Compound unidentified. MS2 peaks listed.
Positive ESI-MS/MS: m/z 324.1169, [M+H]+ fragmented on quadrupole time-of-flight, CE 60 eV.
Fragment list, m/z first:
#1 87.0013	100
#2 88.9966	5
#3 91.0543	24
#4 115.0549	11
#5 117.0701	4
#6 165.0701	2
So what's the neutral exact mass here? 323.1092
Precursor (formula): C18H18N3OS+
m/z 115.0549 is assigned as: C9H7+
Which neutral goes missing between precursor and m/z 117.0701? C9H9N3OS
Diagnostic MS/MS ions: 91.0543 = benzyl/tropylium
Q: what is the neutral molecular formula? C18H17N3OS
Sum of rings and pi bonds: 12
Substructures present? amide; benzene ring
Compound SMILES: CC(NC(=O)c1cnns1)C(c1ccccc1)c1ccccc1
